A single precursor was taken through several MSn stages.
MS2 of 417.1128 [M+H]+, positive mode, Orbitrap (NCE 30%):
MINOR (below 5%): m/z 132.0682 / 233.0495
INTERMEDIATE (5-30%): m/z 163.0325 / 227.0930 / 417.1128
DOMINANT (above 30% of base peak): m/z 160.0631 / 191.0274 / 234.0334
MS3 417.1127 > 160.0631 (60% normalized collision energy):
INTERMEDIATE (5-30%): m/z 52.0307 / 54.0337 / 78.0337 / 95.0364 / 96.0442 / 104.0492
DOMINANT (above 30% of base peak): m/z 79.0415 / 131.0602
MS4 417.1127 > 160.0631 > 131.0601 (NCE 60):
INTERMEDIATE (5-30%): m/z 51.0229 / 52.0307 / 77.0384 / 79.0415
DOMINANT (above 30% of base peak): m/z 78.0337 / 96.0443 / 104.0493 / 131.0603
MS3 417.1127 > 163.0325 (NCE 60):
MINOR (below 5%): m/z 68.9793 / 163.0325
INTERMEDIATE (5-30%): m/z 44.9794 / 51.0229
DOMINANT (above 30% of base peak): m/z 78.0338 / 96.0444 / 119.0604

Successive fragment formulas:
C21H17N6O2S+ -(C12H9N4OS)-> C9H8N2O+ -(CHO)-> C8H7N2+
C21H17N6O2S+ -(C13H10N4O2)-> C8H7N2S+
Deduce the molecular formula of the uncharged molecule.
C21H16N6O2S
Please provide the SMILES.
c1(SCc2cc(=O)n3ccccc3n2)n[nH]c(=O)c2cc(-c3ccc(C)cc3)nn12
